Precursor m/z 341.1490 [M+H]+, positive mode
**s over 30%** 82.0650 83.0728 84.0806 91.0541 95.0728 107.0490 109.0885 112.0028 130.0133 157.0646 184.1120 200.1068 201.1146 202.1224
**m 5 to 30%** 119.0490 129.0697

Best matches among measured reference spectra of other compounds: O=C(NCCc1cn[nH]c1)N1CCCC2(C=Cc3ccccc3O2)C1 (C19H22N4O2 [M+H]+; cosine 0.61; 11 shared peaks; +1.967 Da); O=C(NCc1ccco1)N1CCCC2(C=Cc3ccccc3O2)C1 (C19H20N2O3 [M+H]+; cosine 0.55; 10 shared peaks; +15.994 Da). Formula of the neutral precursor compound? C19H20N2O4. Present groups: amide; benzene ring; piperidine. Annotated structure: CCOc1nc(C(=O)N2CCCC3(C=Cc4ccccc4O3)C2)co1. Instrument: Orbitrap ID-X. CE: NCE 60%.
